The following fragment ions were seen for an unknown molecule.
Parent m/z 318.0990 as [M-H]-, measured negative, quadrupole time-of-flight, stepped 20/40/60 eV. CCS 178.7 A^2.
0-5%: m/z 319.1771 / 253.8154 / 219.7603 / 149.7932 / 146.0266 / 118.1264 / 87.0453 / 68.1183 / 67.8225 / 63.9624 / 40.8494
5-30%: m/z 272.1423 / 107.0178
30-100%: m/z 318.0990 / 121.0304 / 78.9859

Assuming [M-H]-, subtracting the adduct gives 318.0990 + 1.0073 = 319.1063 Da for the neutral.
Filtering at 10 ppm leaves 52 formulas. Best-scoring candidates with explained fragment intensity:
C9H17N7O4S 0.0 ppm, 85%
C11H20F3NO4S -0.7 ppm, 85%
C14H19F2NO3S +2.8 ppm, 85%
C14H22FNO2S2 -4.1 ppm, 85%
Explained-intensity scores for C14H19F2NO3S and C9H17N7O4S are indistinguishable; the molecular formula is C14H19F2NO3S (+2.8 ppm, RDBE 5).
Fragment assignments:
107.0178 C3H7O2S-, loss of C11H11F2NO
78.9859 CH3O2S-, loss of C13H15F2NO
Verdict: CCC(NC(=O)CS(=O)(=O)C(C)C)c1cc(F)ccc1F (formula C14H19F2NO3S).
